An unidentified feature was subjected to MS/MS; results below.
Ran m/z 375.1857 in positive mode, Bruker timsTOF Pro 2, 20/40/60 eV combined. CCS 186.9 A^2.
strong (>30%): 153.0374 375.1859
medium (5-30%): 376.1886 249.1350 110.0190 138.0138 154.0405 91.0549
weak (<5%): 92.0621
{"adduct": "[M+H]+", "formula": "C19H26N4O2S", "smiles": "CCOc1ccnc(N2CCCN(C(=O)c3cc(C)c(CC)s3)CC2)n1"}
